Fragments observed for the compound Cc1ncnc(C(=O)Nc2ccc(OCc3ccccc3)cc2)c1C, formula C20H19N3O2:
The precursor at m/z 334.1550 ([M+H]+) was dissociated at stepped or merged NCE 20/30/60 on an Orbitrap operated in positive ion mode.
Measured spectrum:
#m/z | Intensität | Zuordnung
53.0385 | 2 | 
65.0384 | 2 | C5H5+
66.0337 | 17 | 
80.0493 | 4 | C5H6N+
91.0540 | 100 | C7H7+
107.0602 | 10 | C6H7N2+
108.0443 | 3 | C6H6NO+
108.0680 | 15 | C6H8N2+
123.0551 | 3 | C6H7N2O+
129.0697 | 3 | 
136.0629 | 4 | C7H8N2O+
137.0706 | 3 | C7H9N2O+
154.0768 | 3 | C12H10+
155.0853 | 8 | C12H11+
156.0681 | 3 | 
184.0632 | 7 | 
225.0897 | 6 | 
316.1443 | 83 | C20H18N3O+
334.1553 | 58 | C20H20N3O2+
